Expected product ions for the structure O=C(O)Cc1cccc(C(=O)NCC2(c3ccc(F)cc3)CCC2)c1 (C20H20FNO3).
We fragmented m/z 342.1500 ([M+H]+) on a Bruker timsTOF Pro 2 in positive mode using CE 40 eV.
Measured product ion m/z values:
strong (>30%): 109.0452 [C7H6F+]
medium (5-30%): 91.0548 134.0605 [C8H8NO+] 163.0400 [C9H7O3+]
weak (<5%): 83.0297 135.0444 [C8H7O2+] 180.0658 [C9H10NO3+]
